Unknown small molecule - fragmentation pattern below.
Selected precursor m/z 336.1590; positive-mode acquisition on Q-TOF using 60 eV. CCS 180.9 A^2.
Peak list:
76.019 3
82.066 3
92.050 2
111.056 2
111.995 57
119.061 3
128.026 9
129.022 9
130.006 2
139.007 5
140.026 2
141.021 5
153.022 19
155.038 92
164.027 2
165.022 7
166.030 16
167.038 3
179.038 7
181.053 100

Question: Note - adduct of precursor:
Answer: [M+H]+
Question: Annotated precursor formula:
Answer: C16H23ClN5O+
Question: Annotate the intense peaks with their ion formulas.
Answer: 181.053 C9H10ClN2+, 155.038 C7H8ClN2+, 111.995 C5H3ClN+
Question: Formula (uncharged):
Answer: C16H22ClN5O
Question: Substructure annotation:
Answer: amide; tertiary amine; aniline nitrogen; nitrile; pyridine; piperazine; aryl chloride
Question: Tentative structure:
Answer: CN(CCC#N)C(=O)CCN1CCN(c2cc(Cl)ccn2)CC1
